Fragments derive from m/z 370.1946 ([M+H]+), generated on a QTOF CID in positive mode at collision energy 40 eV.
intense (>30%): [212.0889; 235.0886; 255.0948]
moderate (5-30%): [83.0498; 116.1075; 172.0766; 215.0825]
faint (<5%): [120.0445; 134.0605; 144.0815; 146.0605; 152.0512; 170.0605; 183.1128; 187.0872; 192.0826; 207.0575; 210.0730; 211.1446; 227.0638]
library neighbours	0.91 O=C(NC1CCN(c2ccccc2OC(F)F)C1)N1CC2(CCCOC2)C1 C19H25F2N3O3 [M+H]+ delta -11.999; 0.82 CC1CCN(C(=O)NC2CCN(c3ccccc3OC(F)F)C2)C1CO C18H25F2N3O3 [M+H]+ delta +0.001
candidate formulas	C18H25F2N3O3 (+2.5 ppm), C26H24FN (-5.3 ppm), C13H28FN5O4S (+7.4 ppm), C18H31N3OS2 (-9.6 ppm); 50 CHNOPSFCl formulas within 10 ppm
formula	C18H25F2N3O3
precursor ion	C18H26F2N3O3+
rdbe	7
groups	aniline nitrogen, urea, benzene ring, pyrrolidine
smiles	CN(CC1CCOC1)C(=O)NC1CCN(c2ccccc2OC(F)F)C1
